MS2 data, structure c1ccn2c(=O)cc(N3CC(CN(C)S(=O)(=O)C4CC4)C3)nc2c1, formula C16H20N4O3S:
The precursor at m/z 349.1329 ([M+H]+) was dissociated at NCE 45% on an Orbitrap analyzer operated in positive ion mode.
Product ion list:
145.040 23
148.043 10
172.087 18
173.095 8
174.066 47
185.071 6
186.066 35
200.082 100
201.090 16
212.082 7
214.098 6
349.132 14
